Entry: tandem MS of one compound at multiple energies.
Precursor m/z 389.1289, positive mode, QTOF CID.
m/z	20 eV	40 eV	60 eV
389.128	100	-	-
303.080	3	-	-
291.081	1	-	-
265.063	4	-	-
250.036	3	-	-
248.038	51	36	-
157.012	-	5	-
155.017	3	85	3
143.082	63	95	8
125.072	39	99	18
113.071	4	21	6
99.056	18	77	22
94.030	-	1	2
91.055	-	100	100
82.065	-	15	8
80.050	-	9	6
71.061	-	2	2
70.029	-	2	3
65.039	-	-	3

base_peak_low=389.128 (C18H21N4O4S+); base_peak_high=91.055 (C7H7+)
Which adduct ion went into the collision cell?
[M+H]+
MolecularFormula:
C18H20N4O4S
Structure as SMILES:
Cc1ccc(S(=O)(=O)n2ccc(C(=O)N3CC(N4CCNC4=O)C3)c2)cc1
